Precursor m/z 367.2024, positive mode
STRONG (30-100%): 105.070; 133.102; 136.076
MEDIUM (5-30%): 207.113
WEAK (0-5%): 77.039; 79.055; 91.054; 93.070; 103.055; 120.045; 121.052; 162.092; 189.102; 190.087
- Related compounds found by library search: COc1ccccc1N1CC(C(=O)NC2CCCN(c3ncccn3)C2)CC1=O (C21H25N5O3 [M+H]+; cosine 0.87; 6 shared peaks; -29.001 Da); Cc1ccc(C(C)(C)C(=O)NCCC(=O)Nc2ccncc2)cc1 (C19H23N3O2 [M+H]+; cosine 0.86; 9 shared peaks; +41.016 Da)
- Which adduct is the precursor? [M+H]+
- Deduce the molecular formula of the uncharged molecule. C22H26N2O3
- Product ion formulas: 207.113 C11H15N2O2+, 190.087 C11H12NO2+, 162.092 C10H12NO+, 136.076 C8H10NO+, 133.102 C10H13+, 121.052 C7H7NO+, 93.070 C7H9+
- Anyone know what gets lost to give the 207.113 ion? C11H12O
- Predicted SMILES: COc1ccccc1N1CCC(NC(=O)C(C)(C)c2ccccc2C)C1=O
- Which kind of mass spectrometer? Bruker timsTOF Pro 2
- CE: 40 eV
- Collision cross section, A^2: 189.8
